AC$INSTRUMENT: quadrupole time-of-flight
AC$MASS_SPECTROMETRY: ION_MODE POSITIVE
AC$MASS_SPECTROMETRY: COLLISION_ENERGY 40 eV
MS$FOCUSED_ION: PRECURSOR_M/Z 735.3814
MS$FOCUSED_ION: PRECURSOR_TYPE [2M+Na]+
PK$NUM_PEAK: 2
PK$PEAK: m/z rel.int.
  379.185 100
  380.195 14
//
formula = C18H24N6O2
